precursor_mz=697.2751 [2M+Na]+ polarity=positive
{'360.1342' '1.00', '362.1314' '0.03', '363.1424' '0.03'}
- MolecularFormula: C19H19N3O3
- how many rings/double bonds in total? 12
- Which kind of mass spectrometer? Bruker timsTOF Pro 2
- Collision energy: 60 eV
- Collision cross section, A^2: 282.2
